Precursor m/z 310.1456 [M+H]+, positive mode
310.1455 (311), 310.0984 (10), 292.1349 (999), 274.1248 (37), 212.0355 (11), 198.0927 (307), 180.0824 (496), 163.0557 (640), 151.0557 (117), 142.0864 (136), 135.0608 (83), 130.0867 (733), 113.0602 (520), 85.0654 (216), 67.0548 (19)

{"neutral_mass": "309.1376", "formula": "C16H20FNO4", "precursor_ion": "C16H21FNO4+", "fragments": "292.1349 C16H19FNO3+; 198.0927 C10H13FNO2+; 180.0824 C10H11FNO+; 163.0557 C10H8FO+; 142.0864 C7H12NO2+; 130.0867 C6H12NO2+; 113.0602 C6H9O2+; 85.0654 C5H9O+", "rdbe": "7", "groups": "carboxylic acid, amide, benzene ring, aryl fluoride", "name": "2-[(3-fluorophenyl)methyl]-3-[(oxan-3-yl)formamido]propanoic acid", "smiles": "O=C(O)C(CNC(=O)C1CCCOC1)Cc1cccc(F)c1", "instrument": "Bruker timsTOF Pro 2", "collision_energy": "20 eV", "ccs": "167.9"}
